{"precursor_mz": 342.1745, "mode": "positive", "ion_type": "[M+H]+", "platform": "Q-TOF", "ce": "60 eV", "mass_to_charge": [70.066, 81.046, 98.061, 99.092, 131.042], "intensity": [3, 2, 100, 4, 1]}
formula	C15H21F2N5O2
smiles	CN1C(=O)CCC1C(=O)N1CCN(Cc2nccn2C(F)F)CC1
